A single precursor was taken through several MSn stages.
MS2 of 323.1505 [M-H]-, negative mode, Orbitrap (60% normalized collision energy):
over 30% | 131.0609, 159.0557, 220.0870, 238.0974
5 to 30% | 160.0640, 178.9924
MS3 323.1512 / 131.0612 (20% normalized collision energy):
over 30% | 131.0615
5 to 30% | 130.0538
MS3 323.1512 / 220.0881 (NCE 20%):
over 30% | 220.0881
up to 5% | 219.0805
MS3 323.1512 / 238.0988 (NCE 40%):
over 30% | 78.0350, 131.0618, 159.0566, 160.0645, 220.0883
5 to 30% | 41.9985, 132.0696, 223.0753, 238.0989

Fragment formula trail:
C18H19N4O2-, minus C10H12N2O2 gives C8H7N2-
C18H19N4O2-, minus C4H9NO2 gives C14H10N3-
C18H19N4O2-, minus C4H7NO gives C14H12N3O-
1. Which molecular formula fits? C18H20N4O2
2. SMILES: CC(N)CC(=O)Nc1ccc2c(c1)CCN2C(=O)c1cccnc1
